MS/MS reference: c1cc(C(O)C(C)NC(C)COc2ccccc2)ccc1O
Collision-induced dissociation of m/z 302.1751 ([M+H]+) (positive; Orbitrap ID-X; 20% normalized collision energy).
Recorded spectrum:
**large [above 30% of base peak]** 284.1648
**medium [5-30%]** 302.1753 / 150.0914 / 135.0805
**small [below 5%]** 190.1227 / 152.1070 / 107.0492 / 58.0652
